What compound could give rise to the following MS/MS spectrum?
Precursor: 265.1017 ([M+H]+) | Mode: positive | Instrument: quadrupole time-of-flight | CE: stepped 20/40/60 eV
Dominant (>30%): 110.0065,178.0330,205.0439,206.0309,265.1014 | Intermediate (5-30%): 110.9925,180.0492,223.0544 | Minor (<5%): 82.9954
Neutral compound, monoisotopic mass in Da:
264.0932
Precursor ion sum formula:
C13H17N2O2S+
Note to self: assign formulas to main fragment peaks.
205.0439 C10H9N2OS+, 180.0492 C9H10NOS+, 178.0330 C9H8NOS+
Which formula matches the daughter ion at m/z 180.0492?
C9H10NOS+
To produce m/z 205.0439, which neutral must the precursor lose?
C3H8O
Which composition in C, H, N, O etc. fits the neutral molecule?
C13H16N2O2S
Rings/DBs:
7
Q: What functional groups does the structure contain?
amide, thiophene
Enter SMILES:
Cc1oc(-c2ccsc2)nc1CC(=O)NC(C)C
